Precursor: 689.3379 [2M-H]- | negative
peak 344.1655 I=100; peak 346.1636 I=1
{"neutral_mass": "345.1722", "formula": "C15H27N3O4S", "instrument": "Bruker timsTOF Pro 2", "collision_energy": "20 eV", "ccs": "249.0"}
